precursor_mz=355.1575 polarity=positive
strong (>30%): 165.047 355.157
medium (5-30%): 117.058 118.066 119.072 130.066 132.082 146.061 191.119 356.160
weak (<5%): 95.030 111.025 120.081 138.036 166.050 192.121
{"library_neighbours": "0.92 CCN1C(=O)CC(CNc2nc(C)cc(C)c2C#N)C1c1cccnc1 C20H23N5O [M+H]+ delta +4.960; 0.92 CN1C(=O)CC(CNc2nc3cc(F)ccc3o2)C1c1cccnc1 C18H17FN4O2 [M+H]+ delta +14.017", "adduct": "[M+H]+", "candidate_formulas": "C14H22F4N4S (+0.3 ppm), C19H19FN4O2 (+2.9 ppm), C16H29ClFO3P (-7.0 ppm), C14H22N6O3S (+7.9 ppm), C12H24FN4O5P (+9.6 ppm); 66 CHNOPSFCl formulas within 10 ppm", "formula": "C19H19FN4O2", "smiles": "CCN1C(=O)CC(CNc2nc3cc(F)ccc3o2)C1c1cccnc1", "instrument": "Bruker timsTOF Pro 2", "collision_energy": "20/40/60 eV combined", "ccs": "184.2"}
